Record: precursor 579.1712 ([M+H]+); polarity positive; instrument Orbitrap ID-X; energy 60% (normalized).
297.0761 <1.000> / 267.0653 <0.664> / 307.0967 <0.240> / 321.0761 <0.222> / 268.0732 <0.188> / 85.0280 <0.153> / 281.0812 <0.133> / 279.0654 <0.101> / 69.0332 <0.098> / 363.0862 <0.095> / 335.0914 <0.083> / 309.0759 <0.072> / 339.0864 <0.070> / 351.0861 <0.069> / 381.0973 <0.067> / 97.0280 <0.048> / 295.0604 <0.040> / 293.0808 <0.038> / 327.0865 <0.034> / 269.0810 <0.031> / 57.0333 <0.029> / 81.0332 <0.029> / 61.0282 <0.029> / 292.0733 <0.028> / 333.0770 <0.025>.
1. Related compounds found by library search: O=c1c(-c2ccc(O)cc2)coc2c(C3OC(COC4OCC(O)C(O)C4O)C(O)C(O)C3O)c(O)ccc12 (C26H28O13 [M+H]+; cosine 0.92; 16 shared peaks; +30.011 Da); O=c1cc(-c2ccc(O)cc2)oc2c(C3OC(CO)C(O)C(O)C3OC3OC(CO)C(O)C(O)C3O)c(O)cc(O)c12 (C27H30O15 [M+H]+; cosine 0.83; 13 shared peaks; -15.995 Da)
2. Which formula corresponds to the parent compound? C27H30O14
3. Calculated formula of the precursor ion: C27H31O14+
4. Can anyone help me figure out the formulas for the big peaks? 321.0761 C19H13O5+; 297.0761 C17H13O5+; 281.0812 C17H13O4+; 279.0654 C17H11O4+; 268.0732 C16H12O4+; 267.0653 C16H11O4+; 85.0280 C4H5O2+; 69.0332 C4H5O+
5. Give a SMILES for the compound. OC1C(Oc2ccc(-c3coc4c(C5OC(CO)C(O)C(O)C5O)c(O)ccc4c3=O)cc2)OC(CO)C(O)C1O
